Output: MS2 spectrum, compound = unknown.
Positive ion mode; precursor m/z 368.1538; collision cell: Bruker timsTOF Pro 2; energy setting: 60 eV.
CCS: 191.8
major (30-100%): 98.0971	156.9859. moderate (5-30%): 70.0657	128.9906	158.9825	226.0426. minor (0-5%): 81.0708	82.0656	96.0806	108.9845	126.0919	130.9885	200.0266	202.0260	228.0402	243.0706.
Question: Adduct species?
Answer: [M+H]+
Question: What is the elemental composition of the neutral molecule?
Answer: C18H23ClFN3O2
Question: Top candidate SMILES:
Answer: CC1NCCCC1C(=O)N1CCN(C(=O)c2ccc(Cl)cc2F)CC1
Question: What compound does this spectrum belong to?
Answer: 1-(4-chloro-2-fluorobenzoyl)-4-(2-methylpiperidine-3-carbonyl)piperazine
